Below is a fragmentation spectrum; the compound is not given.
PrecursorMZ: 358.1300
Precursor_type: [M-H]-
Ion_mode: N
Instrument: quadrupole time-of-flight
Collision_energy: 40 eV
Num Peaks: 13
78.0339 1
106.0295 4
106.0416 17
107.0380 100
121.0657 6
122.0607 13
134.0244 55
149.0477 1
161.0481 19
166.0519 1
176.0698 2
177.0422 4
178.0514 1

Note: [M-H]- assumed; M = 358.1300 + 1.0073 = 359.1373 Da.
69 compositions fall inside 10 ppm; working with C19H21NO6 (+1.1 ppm; RDBE 10).
Peak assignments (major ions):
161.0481 C9H7NO2-, loss of C10H13O4
134.0244 C7H4NO2-, loss of C12H16O4
122.0607 C7H8NO-, loss of C12H12O5
107.0380 C6H5NO-, loss of C13H15O5
106.0416 C7H6O-, loss of C12H14NO5
Fragment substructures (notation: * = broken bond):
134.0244 *Nc1ccc(*)cc1C(=O)O
122.0607 *Nc1ccc(OC)cc1*
106.0416 *c1cccc(OC)c1
On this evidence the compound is 5-methoxy-2-{2-[(3-methoxyphenyl)methoxy]propanamido}benzoic acid (C19H21NO6), SMILES COc1cccc(COC(C)C(=O)Nc2ccc(OC)cc2C(=O)O)c1.
